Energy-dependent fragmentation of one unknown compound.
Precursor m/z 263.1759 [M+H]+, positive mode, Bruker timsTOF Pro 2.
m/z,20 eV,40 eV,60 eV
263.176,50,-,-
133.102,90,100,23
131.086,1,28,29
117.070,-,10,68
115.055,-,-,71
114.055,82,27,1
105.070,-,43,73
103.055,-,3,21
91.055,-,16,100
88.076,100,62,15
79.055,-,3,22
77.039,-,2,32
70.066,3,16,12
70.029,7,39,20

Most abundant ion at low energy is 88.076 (C4H10NO+); at high energy it is 91.055 (C7H7+).
1. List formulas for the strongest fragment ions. 133.102 C10H13+, 131.086 C10H11+, 117.070 C9H9+, 115.055 C9H7+, 114.055 C5H8NO2+, 105.070 C8H9+, 103.055 C8H7+, 91.055 C7H7+
2. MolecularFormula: C15H22N2O2
3. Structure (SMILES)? Cc1ccc(CCNC(=O)N2CCOCC2)c(C)c1
